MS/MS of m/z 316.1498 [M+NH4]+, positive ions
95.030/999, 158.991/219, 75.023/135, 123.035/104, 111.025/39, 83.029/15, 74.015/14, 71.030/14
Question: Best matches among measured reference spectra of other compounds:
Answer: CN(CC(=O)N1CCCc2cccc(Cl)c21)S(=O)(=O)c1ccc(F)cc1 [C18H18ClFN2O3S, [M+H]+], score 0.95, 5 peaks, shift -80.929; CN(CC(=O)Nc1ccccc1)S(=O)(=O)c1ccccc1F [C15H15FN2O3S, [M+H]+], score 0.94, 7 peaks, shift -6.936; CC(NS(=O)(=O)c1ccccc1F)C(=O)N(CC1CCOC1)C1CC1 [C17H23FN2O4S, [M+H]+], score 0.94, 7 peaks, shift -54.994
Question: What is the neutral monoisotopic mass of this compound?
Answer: 298.1151
Question: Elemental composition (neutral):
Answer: C14H19FN2O2S
Question: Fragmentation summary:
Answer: 158.991 C6H4FO2S+, 95.030 C6H4F+, 75.023 C6H3+
Question: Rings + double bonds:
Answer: 6
Question: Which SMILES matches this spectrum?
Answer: CC(C)(C)CN(CCC#N)S(=O)(=O)c1ccccc1F
Question: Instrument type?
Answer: Bruker timsTOF Pro 2
Question: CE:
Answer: 60 eV
Question: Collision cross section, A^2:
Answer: 170.5
